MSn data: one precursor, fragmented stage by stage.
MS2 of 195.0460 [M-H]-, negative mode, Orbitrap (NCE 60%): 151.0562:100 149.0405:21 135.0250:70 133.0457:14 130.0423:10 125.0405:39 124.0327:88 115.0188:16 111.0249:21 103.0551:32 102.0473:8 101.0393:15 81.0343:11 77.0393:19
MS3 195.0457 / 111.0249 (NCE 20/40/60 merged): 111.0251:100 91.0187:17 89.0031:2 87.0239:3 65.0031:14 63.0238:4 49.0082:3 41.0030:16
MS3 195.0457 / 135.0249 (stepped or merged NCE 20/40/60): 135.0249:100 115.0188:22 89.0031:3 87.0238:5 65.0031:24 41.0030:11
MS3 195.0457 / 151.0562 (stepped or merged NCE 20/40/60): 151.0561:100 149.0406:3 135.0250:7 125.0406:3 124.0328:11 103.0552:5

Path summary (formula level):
C10H8FO3-, minus C4H4O2 gives C6H4FO-
C10H8FO3-, minus C2H4O2 gives C8H4FO-
C10H8FO3-, minus CO2 gives C9H8FO-
Composition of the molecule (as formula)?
C10H9FO3
SMILES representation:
O=C(O)C1CCc2cc(F)ccc2O1
